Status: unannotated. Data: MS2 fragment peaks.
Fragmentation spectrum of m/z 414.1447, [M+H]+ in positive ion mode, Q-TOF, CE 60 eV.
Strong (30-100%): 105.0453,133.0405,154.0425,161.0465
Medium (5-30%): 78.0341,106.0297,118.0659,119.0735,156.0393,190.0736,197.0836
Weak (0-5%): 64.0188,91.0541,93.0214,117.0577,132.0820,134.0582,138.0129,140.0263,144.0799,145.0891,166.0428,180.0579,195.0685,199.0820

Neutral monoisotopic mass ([M+H]+): 414.1447 - 1.0073 = 413.1374 Da
168 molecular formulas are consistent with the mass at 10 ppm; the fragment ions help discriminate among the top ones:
C14H17F2N9O4 +0.6 ppm, 100%
C19H20ClN7O2 +1.7 ppm, 100%
C17H19N9O2S -2.0 ppm, 100%
Fragments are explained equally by C19H20ClN7O2 and C14H17F2N9O4; identified formula C19H20ClN7O2 (+1.7 ppm, RDBE 13).
Candidate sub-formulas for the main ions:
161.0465 C7H5N4O+, loss of C12H16ClN3O
154.0425 C8H9ClN+, loss of C11H12N6O2
119.0735 C8H9N+, loss of C11H12ClN6O2
105.0453 C6H5N2+, loss of C13H16ClN5O2
78.0341 C5H4N+, loss of C14H17ClN6O2
With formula C19H20ClN7O2, the structure that explains the spectrum is Cn1nnc2cc(C(=O)NCC(=O)N3CCN(c4ccc(Cl)cc4)CC3)cnc21.
